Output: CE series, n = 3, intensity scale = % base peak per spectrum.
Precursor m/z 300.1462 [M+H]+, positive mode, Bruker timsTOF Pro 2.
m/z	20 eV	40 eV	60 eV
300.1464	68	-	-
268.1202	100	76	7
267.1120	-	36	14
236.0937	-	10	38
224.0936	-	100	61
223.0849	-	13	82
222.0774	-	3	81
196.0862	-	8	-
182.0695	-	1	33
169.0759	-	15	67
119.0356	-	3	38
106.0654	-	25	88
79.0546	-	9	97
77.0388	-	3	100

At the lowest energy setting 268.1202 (C14H14N5O+) is the base peak; at the highest, 77.0388 (C6H5+) is.
Fragments	268.1202 C14H14N5O+, 267.1120 C14H13N5O+, 236.0937 C13H10N5+, 224.0936 C12H10N5+, 222.0774 C12H8N5+, 119.0356 C5H3N4+, 106.0654 C7H8N+, 79.0546 C6H7+
Formula	C15H17N5O2
Smiles	COCc1cccc(Nc2ncnc3c2cnn3CCO)c1
